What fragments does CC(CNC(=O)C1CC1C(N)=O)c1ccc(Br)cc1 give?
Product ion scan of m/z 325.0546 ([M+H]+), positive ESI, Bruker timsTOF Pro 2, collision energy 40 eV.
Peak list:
- major (above 30% of base peak): 168.9654 / 118.0777
- moderate (5-30%): 196.9981 / 152.0725 / 124.0388 / 117.0701 / 112.0394 / 94.0292
- minor (below 5%): 95.0131 / 84.0445
